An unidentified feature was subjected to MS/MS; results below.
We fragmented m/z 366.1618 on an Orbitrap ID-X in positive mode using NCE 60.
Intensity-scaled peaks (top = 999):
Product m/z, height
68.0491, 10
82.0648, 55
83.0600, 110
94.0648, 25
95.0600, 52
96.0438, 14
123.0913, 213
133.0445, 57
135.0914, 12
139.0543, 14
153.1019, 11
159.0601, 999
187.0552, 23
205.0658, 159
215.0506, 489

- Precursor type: [M+H]+
- MolecularFormula: C21H20FN3O2
- Detected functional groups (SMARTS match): amide; benzene ring; imidazole; aryl fluoride
- Structural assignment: Cc1nccn1CC1CN(C(=O)c2cccc(Oc3ccc(F)cc3)c2)C1
